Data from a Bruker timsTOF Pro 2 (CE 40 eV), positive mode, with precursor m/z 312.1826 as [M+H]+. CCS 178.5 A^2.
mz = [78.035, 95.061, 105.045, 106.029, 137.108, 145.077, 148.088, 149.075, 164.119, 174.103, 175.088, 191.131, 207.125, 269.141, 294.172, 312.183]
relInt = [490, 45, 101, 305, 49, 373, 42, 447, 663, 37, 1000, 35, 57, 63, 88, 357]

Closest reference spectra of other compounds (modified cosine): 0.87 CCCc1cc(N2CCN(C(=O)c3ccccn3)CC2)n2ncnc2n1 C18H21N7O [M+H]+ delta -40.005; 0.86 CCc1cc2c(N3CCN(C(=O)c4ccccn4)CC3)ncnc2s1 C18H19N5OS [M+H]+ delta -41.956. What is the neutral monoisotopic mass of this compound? 311.1746. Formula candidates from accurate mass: C17H21N5O (+2.3 ppm), C16H26ClN3O (-3.6 ppm), C17H29NS2 (+3.8 ppm), C9H25N7O3S (+4.4 ppm), C11H23F2N5O3 (-5.1 ppm); 21 CHNOPSFCl formulas within 10 ppm. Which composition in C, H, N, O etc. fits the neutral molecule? C17H21N5O. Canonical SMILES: CC(C)c1nccc(N2CCN(C(=O)c3ccccn3)CC2)n1.
